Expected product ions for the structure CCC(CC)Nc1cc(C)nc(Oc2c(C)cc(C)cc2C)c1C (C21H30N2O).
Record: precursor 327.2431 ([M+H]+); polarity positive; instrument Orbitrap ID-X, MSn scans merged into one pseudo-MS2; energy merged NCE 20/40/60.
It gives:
mz: [65.039,91.054,94.065,105.045,119.085,121.076,139.087,257.165]
rel_int: [0.45,1.00,0.54,0.24,0.33,0.47,0.57,0.50]
annotation: [null,"C7H7+","C6H8N+","C6H5N2+","C9H11+","C7H9N2+","C7H11N2O+","C16H21N2O+"]
